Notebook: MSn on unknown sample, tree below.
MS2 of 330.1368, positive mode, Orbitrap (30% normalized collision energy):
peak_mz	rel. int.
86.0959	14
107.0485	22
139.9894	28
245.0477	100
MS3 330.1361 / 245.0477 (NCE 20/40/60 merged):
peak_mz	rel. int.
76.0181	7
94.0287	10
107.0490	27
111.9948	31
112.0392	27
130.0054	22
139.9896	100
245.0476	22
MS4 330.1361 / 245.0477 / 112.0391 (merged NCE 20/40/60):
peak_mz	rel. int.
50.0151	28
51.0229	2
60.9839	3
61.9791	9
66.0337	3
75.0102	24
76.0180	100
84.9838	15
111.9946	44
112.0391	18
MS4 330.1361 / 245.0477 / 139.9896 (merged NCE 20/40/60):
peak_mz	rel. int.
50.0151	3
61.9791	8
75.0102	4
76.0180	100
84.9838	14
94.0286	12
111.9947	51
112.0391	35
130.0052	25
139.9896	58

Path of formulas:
C18H21ClN3O+, minus C5H11N gives C13H10ClN2O+, minus C7H7N gives C6H3ClNO+
Q: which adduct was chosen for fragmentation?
[M+H]+
What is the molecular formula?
C18H20ClN3O
Deduced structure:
O=C(Nc1ccc(CN2CCCCC2)cc1)c1cccnc1Cl
